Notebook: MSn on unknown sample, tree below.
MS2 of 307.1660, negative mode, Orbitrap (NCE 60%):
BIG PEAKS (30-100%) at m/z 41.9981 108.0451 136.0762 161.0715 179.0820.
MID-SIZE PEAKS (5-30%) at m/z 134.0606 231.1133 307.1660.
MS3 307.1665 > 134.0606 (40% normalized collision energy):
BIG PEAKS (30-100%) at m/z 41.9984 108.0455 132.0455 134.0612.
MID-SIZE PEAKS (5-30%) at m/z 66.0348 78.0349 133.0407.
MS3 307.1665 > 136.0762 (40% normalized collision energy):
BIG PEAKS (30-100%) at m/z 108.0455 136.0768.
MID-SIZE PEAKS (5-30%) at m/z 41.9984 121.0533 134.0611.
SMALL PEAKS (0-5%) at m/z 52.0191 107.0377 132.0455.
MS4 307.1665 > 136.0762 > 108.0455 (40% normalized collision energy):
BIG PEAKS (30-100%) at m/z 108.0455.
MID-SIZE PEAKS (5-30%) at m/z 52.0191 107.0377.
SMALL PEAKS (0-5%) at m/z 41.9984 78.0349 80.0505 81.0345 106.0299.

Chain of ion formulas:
C16H23N2O4- -(C8H15NO3)-> C8H8NO-
C16H23N2O4- -(C8H13NO3)-> C8H10NO- -(C2H4)-> C6H6NO-
Which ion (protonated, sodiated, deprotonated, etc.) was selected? [M-H]-. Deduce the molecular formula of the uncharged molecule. C16H24N2O4. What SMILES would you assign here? CCc1[nH]c(=O)c(C(=O)NC2(CCO)CCOCC2)cc1C.
